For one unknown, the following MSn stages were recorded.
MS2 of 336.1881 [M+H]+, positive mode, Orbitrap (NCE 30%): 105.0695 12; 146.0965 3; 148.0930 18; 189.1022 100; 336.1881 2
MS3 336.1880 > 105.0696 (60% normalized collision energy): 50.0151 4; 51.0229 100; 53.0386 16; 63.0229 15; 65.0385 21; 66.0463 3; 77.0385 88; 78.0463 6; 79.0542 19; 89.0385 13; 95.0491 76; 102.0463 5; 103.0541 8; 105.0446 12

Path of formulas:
C18H24F2N3O+ -(C10H15F2N3O)-> C8H9+
FORMULA: C18H23F2N3O
SMILES: O=C(NCC1Cc2ccccc2CN1)N1CCC2(CC1)CC2(F)F
